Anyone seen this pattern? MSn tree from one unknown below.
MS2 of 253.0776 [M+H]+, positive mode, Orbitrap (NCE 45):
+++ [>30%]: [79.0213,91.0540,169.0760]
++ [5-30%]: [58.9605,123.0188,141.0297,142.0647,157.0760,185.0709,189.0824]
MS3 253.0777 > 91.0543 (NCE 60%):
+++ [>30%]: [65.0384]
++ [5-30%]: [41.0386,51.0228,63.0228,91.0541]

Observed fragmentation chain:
C12H11F2N2O2+ -(C5H4F2N2O2)-> C7H7+
Formula	C12H10F2N2O2
Smiles	Cc1ccccc1-n1ncc(C(=O)O)c1C(F)F
